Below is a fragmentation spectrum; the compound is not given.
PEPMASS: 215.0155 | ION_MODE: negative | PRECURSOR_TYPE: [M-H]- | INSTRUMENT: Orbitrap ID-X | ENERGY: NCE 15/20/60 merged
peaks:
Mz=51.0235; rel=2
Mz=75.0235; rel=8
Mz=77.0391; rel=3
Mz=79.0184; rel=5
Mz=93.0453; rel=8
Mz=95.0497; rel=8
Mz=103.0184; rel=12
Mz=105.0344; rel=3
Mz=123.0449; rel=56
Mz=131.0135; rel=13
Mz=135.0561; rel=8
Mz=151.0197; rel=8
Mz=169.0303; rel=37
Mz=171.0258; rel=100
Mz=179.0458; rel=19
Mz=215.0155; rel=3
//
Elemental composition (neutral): C9H6F2O4
2D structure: O=C(O)Cc1ccc2c(c1)OC(F)(F)O2
